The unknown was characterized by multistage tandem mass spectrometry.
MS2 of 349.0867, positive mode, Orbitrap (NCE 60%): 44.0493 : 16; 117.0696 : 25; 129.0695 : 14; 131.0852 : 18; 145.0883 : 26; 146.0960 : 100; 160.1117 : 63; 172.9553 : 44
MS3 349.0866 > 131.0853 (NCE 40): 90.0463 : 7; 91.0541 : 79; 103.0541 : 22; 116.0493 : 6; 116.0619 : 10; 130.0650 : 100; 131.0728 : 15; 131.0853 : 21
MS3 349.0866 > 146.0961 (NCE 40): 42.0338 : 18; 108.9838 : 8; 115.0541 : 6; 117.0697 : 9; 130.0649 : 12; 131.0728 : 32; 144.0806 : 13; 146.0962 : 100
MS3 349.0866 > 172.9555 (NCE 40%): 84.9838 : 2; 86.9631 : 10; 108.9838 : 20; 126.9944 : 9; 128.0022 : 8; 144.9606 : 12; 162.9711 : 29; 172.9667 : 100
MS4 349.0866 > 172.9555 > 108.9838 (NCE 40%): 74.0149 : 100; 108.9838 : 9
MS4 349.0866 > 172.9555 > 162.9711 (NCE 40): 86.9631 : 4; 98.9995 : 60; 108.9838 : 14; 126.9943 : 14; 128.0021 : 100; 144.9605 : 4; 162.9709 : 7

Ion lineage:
C18H19Cl2N2O+ -(C8H8Cl2N2O)-> C10H11+
C18H19Cl2N2O+ -(C8H7Cl2NO)-> C10H12N+
C18H19Cl2N2O+ -(C11H16N2)-> C7H3Cl2O+ -(CHClO)-> C6H2Cl+
{"adduct": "[M+H]+", "formula": "C18H18Cl2N2O", "smiles": "c1cccc2c1CCN(C)C2CNC(=O)c1ccc(Cl)c(Cl)c1", "name": "BPR1M97"}
